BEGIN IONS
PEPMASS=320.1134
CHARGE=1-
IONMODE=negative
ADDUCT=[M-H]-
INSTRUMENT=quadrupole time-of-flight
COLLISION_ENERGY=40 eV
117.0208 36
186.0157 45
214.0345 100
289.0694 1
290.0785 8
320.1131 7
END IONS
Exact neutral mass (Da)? 321.1201. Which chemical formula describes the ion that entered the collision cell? C15H13F3N5-. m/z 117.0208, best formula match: C5HN4-. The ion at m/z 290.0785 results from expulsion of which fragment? CH4N. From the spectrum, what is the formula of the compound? C15H14F3N5. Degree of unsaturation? 10. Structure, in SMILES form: Cc1ccc(CN(C)c2nc(C(F)(F)F)nc3[nH]cnc23)cc1.
